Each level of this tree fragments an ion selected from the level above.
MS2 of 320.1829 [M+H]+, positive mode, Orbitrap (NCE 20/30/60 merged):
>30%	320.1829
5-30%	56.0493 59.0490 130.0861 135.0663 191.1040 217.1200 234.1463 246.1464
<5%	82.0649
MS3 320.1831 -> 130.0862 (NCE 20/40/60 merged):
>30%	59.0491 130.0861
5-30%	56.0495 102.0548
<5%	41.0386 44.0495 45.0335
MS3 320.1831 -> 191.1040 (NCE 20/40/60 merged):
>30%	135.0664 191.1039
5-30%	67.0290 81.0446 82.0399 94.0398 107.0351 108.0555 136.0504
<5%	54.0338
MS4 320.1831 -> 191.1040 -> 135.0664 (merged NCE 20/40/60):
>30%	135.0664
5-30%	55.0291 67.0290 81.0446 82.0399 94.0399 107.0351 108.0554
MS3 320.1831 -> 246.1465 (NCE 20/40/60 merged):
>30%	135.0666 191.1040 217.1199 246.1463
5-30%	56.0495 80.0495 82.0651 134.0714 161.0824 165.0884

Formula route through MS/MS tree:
C14H22N7O2+ -(C8H10N6)-> C6H12NO2+
C14H22N7O2+ -(C6H11NO2)-> C8H11N6+ -(C2H4N2)-> C6H7N4+
C14H22N7O2+ -(C3H6O2)-> C11H16N7+
{"formula": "C14H21N7O2", "smiles": "CCOCC(=O)N1CCN(c2ncnc3c2nnn3CC)CC1"}
